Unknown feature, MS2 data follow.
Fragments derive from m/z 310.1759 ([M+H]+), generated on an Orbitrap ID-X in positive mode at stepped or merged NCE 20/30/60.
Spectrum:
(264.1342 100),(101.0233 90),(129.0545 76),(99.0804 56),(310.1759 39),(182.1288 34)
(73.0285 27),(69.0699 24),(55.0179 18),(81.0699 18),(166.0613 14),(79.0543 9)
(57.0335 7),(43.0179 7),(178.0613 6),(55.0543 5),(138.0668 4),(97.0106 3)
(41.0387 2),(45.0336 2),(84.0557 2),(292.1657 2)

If [M+H]+ is correct, the neutral compound is 310.1759 - 1.0073 = 309.1686 Da.
9 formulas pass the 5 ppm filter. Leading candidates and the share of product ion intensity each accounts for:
C13H25F2N3OS -0.1 ppm, 91%
C15H23N3O4 -0.8 ppm, 100%
C9H24N7O3P +2.6 ppm, 95%
C12H24FN3O5 -4.4 ppm, 86%
Fragment-based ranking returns C15H23N3O4; error = -0.8 ppm, RDBE = 6.
Working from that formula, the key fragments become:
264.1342 C13H18N3O3+, loss of ethanol (C2H6O)
182.1288 C9H16N3O+, loss of C6H8O3
129.0545 C6H9O3+, loss of C9H15N3O
101.0233 C4H5O3+, loss of C11H19N3O
99.0804 C6H11O+, loss of C9H13N3O3
81.0699 C6H9+, loss of C9H15N3O4
73.0285 C3H5O2+, loss of C12H19N3O2
69.0699 C5H9+, loss of C10H15N3O4
55.0179 C3H3O+, loss of C12H21N3O3
Which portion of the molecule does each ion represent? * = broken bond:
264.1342 *C(=O)CCC(=O)Nc1cnn(CC2CCOCC2)c1
182.1288 *Nc1cnn(CC2CCOCC2)c1
129.0545 *C(=O)CCC(=O)OCC
101.0233 *OC(=O)CCC(*)=O
Best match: CCOC(=O)CCC(=O)Nc1cnn(CC2CCOCC2)c1 [C15H23N3O4]
